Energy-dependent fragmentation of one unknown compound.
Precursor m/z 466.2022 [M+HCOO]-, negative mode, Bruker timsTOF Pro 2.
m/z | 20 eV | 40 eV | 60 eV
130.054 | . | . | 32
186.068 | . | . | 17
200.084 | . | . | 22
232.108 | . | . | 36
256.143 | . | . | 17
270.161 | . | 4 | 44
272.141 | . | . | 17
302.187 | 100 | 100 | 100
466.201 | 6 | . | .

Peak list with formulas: 302.187 C17H24N3O2-, 272.141 C15H18N3O2-, 270.161 C16H20N3O-, 256.143 C15H18N3O-, 232.108 C12H14N3O2-, 200.084 C11H10N3O-, 130.054 C8H6N2-. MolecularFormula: C21H31N3O4S. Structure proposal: CCC(CC)N(CCOC)C(=O)c1ccc2c(c1)nc(C)n2C1CCS(=O)(=O)C1.
